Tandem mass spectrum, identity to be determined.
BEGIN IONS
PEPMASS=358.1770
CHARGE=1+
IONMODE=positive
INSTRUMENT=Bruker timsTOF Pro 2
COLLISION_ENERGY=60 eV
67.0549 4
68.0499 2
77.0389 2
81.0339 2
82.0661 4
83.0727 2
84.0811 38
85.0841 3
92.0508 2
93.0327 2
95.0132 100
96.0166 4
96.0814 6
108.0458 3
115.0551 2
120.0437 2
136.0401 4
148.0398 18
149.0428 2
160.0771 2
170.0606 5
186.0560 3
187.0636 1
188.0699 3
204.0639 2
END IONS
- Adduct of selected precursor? [M+H]+
- Calc. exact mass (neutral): 357.1689
- Ion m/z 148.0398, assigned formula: C8H6NO2+
- Neutral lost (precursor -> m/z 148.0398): C11H18N2O2
- Give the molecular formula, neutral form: C19H23N3O4
- Functional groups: amide, secondary amine, benzene ring, piperidine, furan
- SMILES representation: CN(C(=O)COc1cccc(NC(=O)c2ccco2)c1)C1CCNCC1
